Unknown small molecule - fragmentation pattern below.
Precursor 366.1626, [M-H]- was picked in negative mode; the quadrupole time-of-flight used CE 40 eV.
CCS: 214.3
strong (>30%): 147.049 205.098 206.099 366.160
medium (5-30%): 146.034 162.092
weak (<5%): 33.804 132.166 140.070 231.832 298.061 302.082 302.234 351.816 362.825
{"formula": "C21H22FN3O2", "smiles": "O=C(NCCc1c[nH]c2cc(F)ccc12)c1ccc(N2CCOCC2)cc1"}
